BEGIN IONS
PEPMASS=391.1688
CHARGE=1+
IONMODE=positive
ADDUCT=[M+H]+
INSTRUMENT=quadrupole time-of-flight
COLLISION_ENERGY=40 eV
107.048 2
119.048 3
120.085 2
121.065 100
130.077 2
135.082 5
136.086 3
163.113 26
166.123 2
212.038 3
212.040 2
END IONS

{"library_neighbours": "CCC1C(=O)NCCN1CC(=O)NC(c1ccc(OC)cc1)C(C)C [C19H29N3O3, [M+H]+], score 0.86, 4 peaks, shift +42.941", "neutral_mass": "390.1613", "candidate_formulas": "C20H26N2O4S (+0.5 ppm), C12H30N4O6S2 (+2.2 ppm), C13H23F5N6S (-2.5 ppm), C20H23FN2O5 (+6.2 ppm), C20H27ClN4S (-7.6 ppm); 116 CHNOPSFCl formulas within 10 ppm", "formula": "C20H26N2O4S", "groups": "amide; sulfonamide; benzene ring", "smiles": "CCCOc1ccc(CNC(=O)c2cc(S(=O)(=O)NC)ccc2C)c(C)c1"}
